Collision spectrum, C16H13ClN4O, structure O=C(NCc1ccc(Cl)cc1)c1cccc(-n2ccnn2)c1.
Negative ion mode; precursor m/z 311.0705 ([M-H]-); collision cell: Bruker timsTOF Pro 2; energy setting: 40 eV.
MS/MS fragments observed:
68.0254 28
111.0006 12
114.0368 5
115.0425 47
116.0508 100
130.0279 11
141.0452 4
144.0571 19
Collision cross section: 177.6
